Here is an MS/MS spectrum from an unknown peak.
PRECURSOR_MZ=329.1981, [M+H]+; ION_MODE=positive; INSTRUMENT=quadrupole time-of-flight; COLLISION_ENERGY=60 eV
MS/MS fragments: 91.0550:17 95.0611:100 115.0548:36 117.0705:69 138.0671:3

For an [M+H]+ ion, the uncharged species has mass 329.1981 - 1.0073 = 328.1908 Da.
29 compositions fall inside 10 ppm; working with C18H24N4O2 (+2.7 ppm; RDBE 9).
Reading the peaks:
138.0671 C6H8N3O+, loss of C12H17NO
117.0705 C9H9+, loss of C9H16N4O2
115.0548 C9H7+, loss of C9H18N4O2
95.0611 C5H7N2+, loss of C13H18N2O2
91.0550 C7H7+, loss of C11H18N4O2; benzyl/tropylium
Suggested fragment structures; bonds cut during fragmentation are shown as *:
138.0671 *C(=O)NCc1nccn1C
117.0705 *C1CCc2ccccc21
115.0548 *C1CCc2ccccc21
95.0611 *Cc1nccn1C
ID: Cn1ccnc1CNC(=O)N(CCCO)C1CCc2ccccc21  FORMULA: C18H24N4O2
